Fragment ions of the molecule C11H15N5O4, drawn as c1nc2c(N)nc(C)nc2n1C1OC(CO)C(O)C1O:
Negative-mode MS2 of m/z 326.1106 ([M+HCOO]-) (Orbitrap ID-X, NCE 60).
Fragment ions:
**Dominant [over 30%]** 44.9976	148.0623 [C6H6N5-]
**Intermediate [5 to 30%]** 269.0410
**Minor [up to 5%]** 106.0405	107.0358
